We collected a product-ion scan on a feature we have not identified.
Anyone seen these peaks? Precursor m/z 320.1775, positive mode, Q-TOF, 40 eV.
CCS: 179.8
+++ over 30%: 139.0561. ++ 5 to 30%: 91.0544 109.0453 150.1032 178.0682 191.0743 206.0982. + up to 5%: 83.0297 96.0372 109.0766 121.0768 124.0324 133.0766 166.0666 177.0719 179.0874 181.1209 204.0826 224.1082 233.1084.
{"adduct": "[M+H]+", "formula": "C17H22FN3O2", "smiles": "c1(CNC2CCOC2c2cn(C)nc2C)cc(F)cc(OC)c1", "name": "(2R,3S)-2-(1,3-dimethyl-1H-pyrazol-4-yl)-N-[(3-fluoro-5-methoxyphenyl)methyl]oxolan-3-amine"}
